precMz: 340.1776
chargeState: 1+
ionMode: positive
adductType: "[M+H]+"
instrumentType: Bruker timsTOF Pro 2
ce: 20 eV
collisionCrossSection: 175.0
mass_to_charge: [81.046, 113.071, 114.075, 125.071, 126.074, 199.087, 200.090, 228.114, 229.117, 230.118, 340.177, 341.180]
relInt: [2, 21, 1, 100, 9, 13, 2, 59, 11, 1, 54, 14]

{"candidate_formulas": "C18H21N5O2 (+2.4 ppm), C16H26N3O3P (-2.5 ppm), C13H21F4N5O (+6.2 ppm), C16H31Cl2NO2 (-8.4 ppm); 33 CHNOPSFCl formulas within 10 ppm", "formula": "C18H21N5O2", "fragments": "228.114 C13H14N3O+; 199.087 C12H11N2O+; 125.071 C6H9N2O+; 113.071 C5H9N2O+", "rdbe": "11", "name": "4-(3,5-dimethyl-1H-pyrazol-1-yl)-N-{[1-(2-hydroxyethyl)-1H-pyrazol-4-yl]methyl}benzamide", "smiles": "c1cc(C(=O)NCc2cnn(CCO)c2)ccc1-n1nc(C)cc1C"}
